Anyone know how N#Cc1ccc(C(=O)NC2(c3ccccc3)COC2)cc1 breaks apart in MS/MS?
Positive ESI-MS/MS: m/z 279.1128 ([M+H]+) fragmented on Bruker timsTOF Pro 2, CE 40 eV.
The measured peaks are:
75.0246:3 77.0397:4 79.0554:3 91.0551:5 102.0347:69 103.0552:9 105.0707:15 115.0552:9 129.0456:11 130.0312:100
